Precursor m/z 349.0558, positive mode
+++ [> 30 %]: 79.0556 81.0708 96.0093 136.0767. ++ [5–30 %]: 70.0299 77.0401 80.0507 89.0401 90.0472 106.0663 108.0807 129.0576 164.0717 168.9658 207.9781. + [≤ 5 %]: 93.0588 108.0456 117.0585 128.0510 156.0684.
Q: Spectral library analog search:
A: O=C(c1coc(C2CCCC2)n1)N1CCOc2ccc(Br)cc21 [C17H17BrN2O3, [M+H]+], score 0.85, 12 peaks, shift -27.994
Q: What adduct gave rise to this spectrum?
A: [M+H]+
Q: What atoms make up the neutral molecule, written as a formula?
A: C16H17BrN2O2
Q: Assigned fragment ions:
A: 168.9658 C7H6Br+, 164.0717 C9H10NO2+, 136.0767 C8H10NO+, 96.0093 C4H2NO2+, 90.0472 C7H6+, 89.0401 C7H5+, 80.0507 C5H6N+, 77.0401 C6H5+
Q: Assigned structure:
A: Cc1cc(Br)ccc1NC(=O)c1coc(C2CCCC2)n1
Q: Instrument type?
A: Bruker timsTOF Pro 2
Q: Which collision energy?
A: 60 eV
Q: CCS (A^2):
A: 261.3
